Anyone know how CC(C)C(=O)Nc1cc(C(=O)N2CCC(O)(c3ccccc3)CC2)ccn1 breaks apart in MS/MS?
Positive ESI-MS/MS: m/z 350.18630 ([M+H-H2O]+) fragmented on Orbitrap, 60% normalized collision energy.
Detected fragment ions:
150.06618:100.0% C7H8N3O+
94.05245:15.7% C5H6N2+
95.06026:12.0% C5H7N2+
191.08156:8.6% C10H11N2O2+
121.03957:8.3% C6H5N2O+
196.01692:7.7%
